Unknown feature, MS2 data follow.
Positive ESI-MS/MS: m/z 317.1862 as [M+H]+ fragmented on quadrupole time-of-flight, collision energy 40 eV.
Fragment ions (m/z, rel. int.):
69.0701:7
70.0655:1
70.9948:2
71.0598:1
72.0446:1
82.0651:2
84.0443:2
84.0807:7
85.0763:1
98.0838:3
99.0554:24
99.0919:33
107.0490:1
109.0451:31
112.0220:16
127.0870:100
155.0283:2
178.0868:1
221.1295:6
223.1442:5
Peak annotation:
127.0870 C6H11N2O+; 99.0919 C5H11N2+; 69.0701 C5H9+
Which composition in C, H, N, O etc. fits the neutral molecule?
C18H24N2O3
What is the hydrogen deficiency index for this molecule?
8
Which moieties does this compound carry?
amide; carbamate; benzene ring
Which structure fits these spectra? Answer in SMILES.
c1cccc(OC(=O)N2CCCN(C(=O)CCC3CC3)CC2)c1
